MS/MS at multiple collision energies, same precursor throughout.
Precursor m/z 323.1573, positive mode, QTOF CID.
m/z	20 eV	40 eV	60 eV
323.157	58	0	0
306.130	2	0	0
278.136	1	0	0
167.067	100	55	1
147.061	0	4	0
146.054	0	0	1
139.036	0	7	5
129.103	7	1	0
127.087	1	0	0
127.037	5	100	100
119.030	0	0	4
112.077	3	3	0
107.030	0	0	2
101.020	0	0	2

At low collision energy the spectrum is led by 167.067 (C10H9F2+); at high energy, 127.037 (C7H5F2+) takes over.
{"adduct": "[M+H]+", "fragments": "167.067 C10H9F2+; 127.037 C7H5F2+", "formula": "C17H20F2N2O2", "name": "(3S,4S)-1-[1-(2,6-difluorophenyl)cyclobutanecarbonyl]-4-methylpyrrolidine-3-carboxamide", "smiles": "CC1CN(C(=O)C2(c3c(F)cccc3F)CCC2)CC1C(N)=O"}
